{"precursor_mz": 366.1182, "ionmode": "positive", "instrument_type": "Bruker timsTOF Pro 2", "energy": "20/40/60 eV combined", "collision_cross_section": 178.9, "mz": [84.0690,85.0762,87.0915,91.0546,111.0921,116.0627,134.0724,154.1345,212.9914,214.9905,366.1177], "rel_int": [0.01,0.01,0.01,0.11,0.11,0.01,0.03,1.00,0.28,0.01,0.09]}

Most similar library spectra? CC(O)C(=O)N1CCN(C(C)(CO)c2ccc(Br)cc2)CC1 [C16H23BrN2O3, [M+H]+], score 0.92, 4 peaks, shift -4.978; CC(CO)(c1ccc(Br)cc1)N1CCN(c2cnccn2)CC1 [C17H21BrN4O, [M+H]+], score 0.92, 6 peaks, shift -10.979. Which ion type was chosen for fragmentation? [M+H]+. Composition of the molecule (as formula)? C17H24BrN3O. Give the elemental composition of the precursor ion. C17H25BrN3O+. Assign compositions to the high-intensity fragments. 212.9914 C9H10BrO+, 154.1345 C8H16N3+, 111.0921 C6H11N2+. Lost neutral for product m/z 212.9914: C8H15N3. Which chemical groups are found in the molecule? alcohol; tertiary amine; nitrile; benzene ring; piperazine; aryl bromide. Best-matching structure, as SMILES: CC(CO)(c1ccc(Br)cc1)N1CCN(CCCC#N)CC1.
